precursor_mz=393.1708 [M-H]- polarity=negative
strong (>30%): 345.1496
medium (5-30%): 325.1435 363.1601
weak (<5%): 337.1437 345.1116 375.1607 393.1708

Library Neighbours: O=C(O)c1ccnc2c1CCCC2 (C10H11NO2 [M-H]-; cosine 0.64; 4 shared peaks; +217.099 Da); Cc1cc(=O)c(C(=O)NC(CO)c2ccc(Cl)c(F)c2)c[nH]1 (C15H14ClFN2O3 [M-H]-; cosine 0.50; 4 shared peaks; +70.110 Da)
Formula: C21H27FO6
Class: Steroids and steroid derivatives / Hydroxysteroids
Smiles: CC12C=CC(=O)C=C1CCC1C3CC(O)C(O)(C(=O)CO)C3(C)CC(O)C12F
Name: triamcinolone
Instrument: Orbitrap ID-X
Collision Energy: NCE 15%
